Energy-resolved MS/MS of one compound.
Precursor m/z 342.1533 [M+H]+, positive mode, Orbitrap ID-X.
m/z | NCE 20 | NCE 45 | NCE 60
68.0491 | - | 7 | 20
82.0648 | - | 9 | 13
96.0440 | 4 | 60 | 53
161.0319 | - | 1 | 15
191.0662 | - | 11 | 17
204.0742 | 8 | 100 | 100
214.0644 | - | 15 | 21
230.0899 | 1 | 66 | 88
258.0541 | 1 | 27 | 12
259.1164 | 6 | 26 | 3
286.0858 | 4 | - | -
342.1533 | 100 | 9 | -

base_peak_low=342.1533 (C15H19F3N5O+); base_peak_high=204.0742 (C8H9F3N3+)
- What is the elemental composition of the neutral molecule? C15H18F3N5O
- Enter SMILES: Cc1cc(CN2CCN(c3cc(C(F)(F)F)nc(C)n3)CC2)on1
